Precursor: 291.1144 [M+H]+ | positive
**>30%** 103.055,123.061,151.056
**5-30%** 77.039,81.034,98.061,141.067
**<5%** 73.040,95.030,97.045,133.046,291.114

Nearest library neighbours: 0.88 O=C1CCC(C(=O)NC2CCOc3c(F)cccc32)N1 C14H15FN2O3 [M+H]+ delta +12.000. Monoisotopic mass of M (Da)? 290.1067. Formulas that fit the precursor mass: C15H15FN2O3 (+1.6 ppm), C13H12F2N6 (-7.0 ppm), C10H18N4O4S (+7.7 ppm), C8H18N8S2 (-8.5 ppm); 41 CHNOPSFCl formulas within 10 ppm. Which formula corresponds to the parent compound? C15H15FN2O3. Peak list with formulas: 151.056 C9H8FO+, 123.061 C8H8F+, 98.061 C5H8NO+, 81.034 C5H5O+, 77.039 C6H5+. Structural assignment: O=C(NCc1ccoc1)NC1CCOc2ccc(F)cc21. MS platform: Bruker timsTOF Pro 2. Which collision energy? 20/40/60 eV combined. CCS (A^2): 161.4.
